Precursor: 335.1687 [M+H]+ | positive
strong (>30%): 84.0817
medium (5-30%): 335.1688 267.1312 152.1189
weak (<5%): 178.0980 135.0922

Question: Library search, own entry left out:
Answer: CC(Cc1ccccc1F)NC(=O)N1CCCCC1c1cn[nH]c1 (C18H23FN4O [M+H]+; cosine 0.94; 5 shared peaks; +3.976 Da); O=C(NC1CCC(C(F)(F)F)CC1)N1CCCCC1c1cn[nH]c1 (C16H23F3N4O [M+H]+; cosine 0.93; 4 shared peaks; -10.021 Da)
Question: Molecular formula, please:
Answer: C17H20F2N4O
Question: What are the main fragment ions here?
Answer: 267.1312 C14H17F2N2O+, 84.0817 C5H10N+
Question: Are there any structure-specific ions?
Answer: 84.0817 = tetrahydropyridinium (piperidine type)
Question: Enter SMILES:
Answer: CC(NC(=O)N1CCCCC1c1cn[nH]c1)c1cccc(F)c1F
Question: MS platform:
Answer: Bruker timsTOF Pro 2
Question: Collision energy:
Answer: 20 eV
Question: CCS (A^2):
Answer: 175.4
